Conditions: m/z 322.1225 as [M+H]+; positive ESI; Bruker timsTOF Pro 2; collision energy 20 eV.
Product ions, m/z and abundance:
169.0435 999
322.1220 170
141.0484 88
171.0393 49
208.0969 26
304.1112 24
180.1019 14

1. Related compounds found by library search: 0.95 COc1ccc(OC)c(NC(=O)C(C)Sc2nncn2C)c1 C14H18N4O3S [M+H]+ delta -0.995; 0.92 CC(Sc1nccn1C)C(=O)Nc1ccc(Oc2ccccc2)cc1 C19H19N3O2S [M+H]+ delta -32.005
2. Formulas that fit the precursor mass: C10H22F3N3OS2 (-1.3 ppm), C15H19N3O3S (+1.6 ppm), C14H22Cl2FN3 (-7.0 ppm); 51 CHNOPSFCl formulas within 10 ppm
3. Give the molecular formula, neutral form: C15H19N3O3S
4. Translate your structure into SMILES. COc1ccc(OC)c(NC(=O)C(C)Sc2nccn2C)c1
